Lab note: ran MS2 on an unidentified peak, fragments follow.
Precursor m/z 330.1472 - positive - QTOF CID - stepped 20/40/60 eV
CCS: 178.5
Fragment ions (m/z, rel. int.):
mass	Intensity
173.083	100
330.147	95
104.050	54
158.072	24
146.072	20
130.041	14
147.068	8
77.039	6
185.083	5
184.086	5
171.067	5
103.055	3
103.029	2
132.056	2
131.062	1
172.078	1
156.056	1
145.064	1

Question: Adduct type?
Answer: [M+H]+
Question: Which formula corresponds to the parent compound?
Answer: C18H15N7
Question: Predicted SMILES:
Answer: c1ccc(-c2nnc3n2CCN(c2ccc4nccnc4n2)C3)cc1
Question: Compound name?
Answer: 3-phenyl-7-{pyrido[2,3-b]pyrazin-6-yl}-5H,6H,7H,8H-[1,2,4]triazolo[4,3-a]pyrazine
